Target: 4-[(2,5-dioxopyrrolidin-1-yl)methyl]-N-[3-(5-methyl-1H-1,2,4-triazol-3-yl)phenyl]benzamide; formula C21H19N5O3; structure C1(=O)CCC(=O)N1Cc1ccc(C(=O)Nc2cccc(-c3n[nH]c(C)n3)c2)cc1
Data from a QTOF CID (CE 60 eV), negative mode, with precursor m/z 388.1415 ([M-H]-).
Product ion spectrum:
#Product m/z	I(rel)
98.0251	100
115.0296	4
156.0322	6
156.0567	14
172.0750	5
173.0830	5
199.0627	60
259.0986	3
CCS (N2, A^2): 184.8
